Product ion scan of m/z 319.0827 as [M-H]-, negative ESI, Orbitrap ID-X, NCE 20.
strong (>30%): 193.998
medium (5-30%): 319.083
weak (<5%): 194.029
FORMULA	C14H16ClF3N2O
RDBE	6
GROUPS	urea, benzene ring, trifluoromethyl, aryl chloride
SMILES	O=C(Nc1ccc(Cl)c(C(F)(F)F)c1)NC1CCCCC1
